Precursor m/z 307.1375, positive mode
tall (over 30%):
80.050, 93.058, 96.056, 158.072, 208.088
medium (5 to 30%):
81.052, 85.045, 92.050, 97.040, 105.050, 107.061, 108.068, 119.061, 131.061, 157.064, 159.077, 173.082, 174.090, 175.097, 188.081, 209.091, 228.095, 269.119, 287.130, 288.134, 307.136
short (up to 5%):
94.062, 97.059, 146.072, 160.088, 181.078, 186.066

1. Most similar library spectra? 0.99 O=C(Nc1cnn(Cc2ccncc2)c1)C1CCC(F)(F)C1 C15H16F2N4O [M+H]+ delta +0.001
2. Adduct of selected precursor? [M+NH4]+
3. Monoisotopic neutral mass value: 289.1038
4. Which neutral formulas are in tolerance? C12H14F3N3O2 (-0.5 ppm), C9H21ClFN3O2S (+3.4 ppm), C9H15N5O6 (+5.0 ppm), C11H20N3O2PS (+7.9 ppm); 31 CHNOPSFCl formulas within 10 ppm
5. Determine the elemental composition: C12H14F3N3O2
6. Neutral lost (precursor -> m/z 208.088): C2H7F2NO
7. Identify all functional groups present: amide; pyridine; morpholine; trifluoromethyl
8. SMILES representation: C(NC(=O)c1cccnc1N1CCOCC1)C(F)(F)F
9. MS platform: Bruker timsTOF Pro 2
10. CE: 40 eV
11. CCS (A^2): 183.0
